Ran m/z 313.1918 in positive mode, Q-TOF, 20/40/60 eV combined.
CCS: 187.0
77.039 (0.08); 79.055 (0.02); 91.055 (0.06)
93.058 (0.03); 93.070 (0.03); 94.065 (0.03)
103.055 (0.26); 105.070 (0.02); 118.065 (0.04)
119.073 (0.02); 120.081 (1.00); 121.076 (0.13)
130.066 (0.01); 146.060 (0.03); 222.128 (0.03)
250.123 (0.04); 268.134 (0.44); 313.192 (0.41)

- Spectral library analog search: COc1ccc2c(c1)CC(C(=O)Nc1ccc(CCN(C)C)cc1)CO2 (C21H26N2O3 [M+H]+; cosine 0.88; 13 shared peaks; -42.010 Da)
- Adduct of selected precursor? [M+H]+
- Which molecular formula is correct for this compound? C19H24N2O2
- Write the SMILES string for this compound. CN(C)CCc1ccc(NC(=O)C(CO)c2ccccc2)cc1
